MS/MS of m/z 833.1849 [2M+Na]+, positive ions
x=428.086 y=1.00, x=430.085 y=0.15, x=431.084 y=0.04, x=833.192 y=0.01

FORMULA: C22H19N3OS2
INSTRUMENT: Bruker timsTOF Pro 2
COLLISION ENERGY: 20 eV
CCS: 277.8
